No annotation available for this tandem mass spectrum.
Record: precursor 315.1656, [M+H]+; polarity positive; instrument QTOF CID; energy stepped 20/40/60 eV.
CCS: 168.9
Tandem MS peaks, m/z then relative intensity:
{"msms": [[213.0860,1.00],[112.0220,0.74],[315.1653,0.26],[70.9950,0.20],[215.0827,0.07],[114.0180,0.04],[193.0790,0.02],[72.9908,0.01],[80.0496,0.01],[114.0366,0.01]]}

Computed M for [M+H]+: 315.1656 - 1.0073 = 314.1583
The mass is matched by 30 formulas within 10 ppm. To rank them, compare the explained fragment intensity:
C14H23FN4OS +2.1 ppm, 94%
C13H25ClF2N2O2 +3.4 ppm, 94%
C12H25F2N2O3P +3.9 ppm, 94%
C11H21F3N4O3 +5.6 ppm, 94%
Coverage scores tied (C14H23FN4OS, C11H21F3N4O3); formula set to C14H23FN4OS (+2.1 ppm, RDBE 5).
Which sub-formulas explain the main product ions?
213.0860 C10H14FN2S+, loss of C4H10N2O
112.0220 C5H6NS+, loss of C9H18FN3O
Bond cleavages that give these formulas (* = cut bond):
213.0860 *CC1CC(F)CN1Cc1csc(C)n1
112.0220 *Cc1csc(C)n1
The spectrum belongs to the C14H23FN4OS compound CNC(=O)CN(C)CC1CC(F)CN1Cc1csc(C)n1.
